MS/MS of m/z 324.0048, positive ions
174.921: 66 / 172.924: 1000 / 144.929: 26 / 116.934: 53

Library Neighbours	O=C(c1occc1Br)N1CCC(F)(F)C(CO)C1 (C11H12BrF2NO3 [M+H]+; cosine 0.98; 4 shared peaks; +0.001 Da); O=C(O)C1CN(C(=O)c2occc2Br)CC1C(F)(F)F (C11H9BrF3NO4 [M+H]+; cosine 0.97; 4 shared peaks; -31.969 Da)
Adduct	[M+H]+
Formula	C11H12BrF2NO3
Fragments	172.924 C5H2BrO2+; 116.934 C3H2Br+
Smiles	O=C(c1ccc(Br)o1)N1CCC(F)(F)C(CO)C1
Instrument	Bruker timsTOF Pro 2
Collision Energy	40 eV
Ccs	157.4
